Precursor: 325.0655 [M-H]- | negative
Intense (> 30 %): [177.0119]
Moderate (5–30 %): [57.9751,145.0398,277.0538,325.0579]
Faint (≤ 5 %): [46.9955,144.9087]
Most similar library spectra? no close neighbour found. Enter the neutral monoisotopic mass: 326.0725. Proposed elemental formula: C17H14N2O3S. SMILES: Cc1ccc(O)c(C(=O)CSc2nnc(-c3ccccc3)o2)c1. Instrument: Orbitrap ID-X. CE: NCE 20.
